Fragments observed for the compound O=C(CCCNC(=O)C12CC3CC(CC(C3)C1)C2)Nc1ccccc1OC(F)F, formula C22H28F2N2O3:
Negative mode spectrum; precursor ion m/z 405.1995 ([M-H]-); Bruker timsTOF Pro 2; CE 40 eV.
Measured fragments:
[108.0451,0.55]|[118.0302,1.00]|[158.0417,0.06]
[178.1232,0.07]|[191.1427,0.03]|[218.1544,0.78]
[246.1493,0.91]|[337.1916,0.16]|[355.2022,0.56]
[405.1996,0.05]
Ion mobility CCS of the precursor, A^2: 205.8
